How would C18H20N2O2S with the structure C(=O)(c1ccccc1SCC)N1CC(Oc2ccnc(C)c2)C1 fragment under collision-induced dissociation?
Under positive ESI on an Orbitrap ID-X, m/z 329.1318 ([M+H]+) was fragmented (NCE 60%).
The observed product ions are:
(55.018 0.027) = C3H3O+; (58.995 0.024) = C2H3S+; (91.054 0.038); (109.010 0.055) = C6H5S+; (123.026 0.089) = C7H7S+; (132.057 0.081) = C9H8O+; (135.026 0.797) = C8H7S+; (136.021 0.048) = C7H6NS+; (137.005 0.046) = C7H5OS+; (137.042 0.151) = C8H9S+; (147.026 1.000) = C9H7S+; (165.037 0.140) = C9H9OS+
